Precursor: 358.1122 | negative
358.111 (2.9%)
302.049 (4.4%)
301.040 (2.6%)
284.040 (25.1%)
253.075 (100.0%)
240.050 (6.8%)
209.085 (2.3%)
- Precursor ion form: [M-H]-
- Elemental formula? C19H21NO4S
- Assign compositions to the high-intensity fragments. 302.049 C15H12NO4S-, 284.040 C15H10NO3S-, 253.075 C15H11NO3-, 240.050 C14H10NOS-
- Precursor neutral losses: C4H8 (butene) to 302.049
- Which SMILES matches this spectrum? CC(C)(C)S(=O)Cc1cccc(NC(=O)c2ccc(C(=O)O)cc2)c1
- Instrument: Bruker timsTOF Pro 2
- CE: 20 eV
- CCS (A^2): 194.2
